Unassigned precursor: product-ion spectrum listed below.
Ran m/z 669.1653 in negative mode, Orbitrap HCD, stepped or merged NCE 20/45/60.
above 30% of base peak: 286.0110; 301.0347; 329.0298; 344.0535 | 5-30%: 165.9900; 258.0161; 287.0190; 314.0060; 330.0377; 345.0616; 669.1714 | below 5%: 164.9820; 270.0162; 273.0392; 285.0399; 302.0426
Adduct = [M-H]-
Formula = C29H34O18
Name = Limocitrin 3-O-sophoroside
Smiles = COc1cc(-c2oc3c(OC)c(O)cc(O)c3c(=O)c2OC2OC(CO)C(O)C(O)C2OC2OC(CO)C(O)C(O)C2O)ccc1O
Reported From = Paeonia tenuifolia
